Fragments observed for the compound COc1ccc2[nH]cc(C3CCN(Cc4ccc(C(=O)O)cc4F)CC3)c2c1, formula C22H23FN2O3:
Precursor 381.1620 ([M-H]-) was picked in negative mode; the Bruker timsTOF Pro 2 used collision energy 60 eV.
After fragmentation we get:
131.038 27
144.046 20
157.053 100
158.061 96
170.061 24
171.068 17
184.076 16
213.105 24
Collision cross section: 190.7
